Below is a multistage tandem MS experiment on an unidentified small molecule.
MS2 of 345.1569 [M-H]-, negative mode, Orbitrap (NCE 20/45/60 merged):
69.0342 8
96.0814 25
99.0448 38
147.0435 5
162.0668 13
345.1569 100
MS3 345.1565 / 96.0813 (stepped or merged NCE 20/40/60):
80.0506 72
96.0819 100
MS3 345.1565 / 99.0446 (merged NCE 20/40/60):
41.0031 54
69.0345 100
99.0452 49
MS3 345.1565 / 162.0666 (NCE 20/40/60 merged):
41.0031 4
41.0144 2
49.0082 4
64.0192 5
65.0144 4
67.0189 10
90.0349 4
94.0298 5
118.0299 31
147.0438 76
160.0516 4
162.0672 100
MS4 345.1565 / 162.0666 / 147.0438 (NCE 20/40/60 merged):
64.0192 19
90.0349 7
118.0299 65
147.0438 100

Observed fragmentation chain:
C17H21N4O4-, minus C11H11N3O4 gives C6H10N-
C17H21N4O4-, minus C12H14N4O2 gives C5H7O2-
C17H21N4O4-, minus C9H13NO3 gives C8H8N3O-, minus CH3 gives C7H5N3O-
formula: C17H22N4O4
smiles: C12(CCCOC1)CN(C(=O)Nc1cc(-c3ccco3)nn1C)CCO2
